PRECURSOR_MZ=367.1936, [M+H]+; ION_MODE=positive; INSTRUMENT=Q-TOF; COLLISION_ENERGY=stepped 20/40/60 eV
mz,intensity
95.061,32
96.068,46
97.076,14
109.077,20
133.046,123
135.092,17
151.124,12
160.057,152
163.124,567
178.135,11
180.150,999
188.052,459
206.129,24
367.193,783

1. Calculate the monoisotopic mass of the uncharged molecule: 366.1856
2. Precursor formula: C21H24FN4O+
3. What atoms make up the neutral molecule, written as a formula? C21H23FN4O
4. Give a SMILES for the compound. Cn1ccnc1CC1CCN(C(=O)c2c[nH]cc2-c2ccc(F)cc2)CC1
